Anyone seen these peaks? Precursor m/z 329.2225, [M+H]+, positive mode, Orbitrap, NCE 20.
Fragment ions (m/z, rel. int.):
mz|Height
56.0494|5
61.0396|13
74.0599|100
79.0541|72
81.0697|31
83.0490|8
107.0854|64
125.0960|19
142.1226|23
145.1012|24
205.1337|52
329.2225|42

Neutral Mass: 328.2151
Formula: C20H28N2O2
Precursor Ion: C20H29N2O2+
Fragments: 107.0854 C8H11+, 79.0541 C6H7+, 74.0599 C3H8NO+
Groups: urea, benzene ring
Smiles: CC1(C)CC(NC(=O)NC2CCOC(C3CC3)C2)c2ccccc21
